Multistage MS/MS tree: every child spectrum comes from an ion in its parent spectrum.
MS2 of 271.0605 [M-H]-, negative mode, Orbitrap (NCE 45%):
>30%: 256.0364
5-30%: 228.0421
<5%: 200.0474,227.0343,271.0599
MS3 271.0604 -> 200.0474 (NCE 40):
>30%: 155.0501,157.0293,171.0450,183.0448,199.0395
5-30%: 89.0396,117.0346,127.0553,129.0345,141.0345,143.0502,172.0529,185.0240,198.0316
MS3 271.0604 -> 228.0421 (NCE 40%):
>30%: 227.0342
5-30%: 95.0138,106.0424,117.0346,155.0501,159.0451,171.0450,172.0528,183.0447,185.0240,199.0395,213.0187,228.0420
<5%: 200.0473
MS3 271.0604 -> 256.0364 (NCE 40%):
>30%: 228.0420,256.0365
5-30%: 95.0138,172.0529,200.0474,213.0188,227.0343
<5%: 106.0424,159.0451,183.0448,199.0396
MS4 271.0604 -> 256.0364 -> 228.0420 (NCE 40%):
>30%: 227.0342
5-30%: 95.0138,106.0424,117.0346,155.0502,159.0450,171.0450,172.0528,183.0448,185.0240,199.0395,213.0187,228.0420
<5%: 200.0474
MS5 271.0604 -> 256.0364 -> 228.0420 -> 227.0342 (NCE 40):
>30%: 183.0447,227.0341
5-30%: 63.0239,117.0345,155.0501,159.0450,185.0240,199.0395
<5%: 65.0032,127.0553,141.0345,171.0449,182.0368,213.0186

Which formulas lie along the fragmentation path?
C15H11O5- -(C3H3O2)-> C12H8O3-
C15H11O5- -(C2H3O)-> C13H8O4-
C15H11O5- -(CH3)-> C14H8O5- -(CO)-> C13H8O4- -(H)-> C13H7O4-
1. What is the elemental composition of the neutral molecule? C15H12O5
2. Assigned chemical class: Benzopyrans / 1-benzopyrans
3. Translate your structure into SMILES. COc1cc(O)c2c(=O)c3c(C)cc(O)cc3oc2c1
4. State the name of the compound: Griseoxanthone C
